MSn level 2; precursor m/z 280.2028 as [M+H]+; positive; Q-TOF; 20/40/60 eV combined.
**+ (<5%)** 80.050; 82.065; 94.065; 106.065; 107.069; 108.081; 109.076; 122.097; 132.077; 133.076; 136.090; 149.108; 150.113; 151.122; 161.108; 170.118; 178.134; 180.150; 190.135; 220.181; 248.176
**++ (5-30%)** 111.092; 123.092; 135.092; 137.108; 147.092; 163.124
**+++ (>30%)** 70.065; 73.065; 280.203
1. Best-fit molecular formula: C15H25N3O2
2. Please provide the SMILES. COC(C)(C)C(=O)N1CCCC1c1c(C)nn(C)c1C
